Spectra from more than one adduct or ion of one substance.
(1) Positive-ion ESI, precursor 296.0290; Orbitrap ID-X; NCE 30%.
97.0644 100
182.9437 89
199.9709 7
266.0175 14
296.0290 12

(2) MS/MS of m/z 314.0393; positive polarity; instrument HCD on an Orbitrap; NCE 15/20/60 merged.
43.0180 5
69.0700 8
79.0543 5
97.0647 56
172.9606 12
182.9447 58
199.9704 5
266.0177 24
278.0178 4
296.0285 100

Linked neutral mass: 313.0323 from 296.0290 as [M+H-H2O]+; 313.0320 from 314.0393 as [M+H]+
Question: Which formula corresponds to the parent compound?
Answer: C13H16BrNO3
Question: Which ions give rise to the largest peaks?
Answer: from the [M+H-H2O]+ precursor, 266.0175 C12H13BrNO+, 199.9709 C7H7BrNO+, 182.9437 C7H4BrO+, 97.0644 C6H9O+
Question: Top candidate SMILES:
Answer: O=C(NCC1(O)CCOCC1)c1cccc(Br)c1
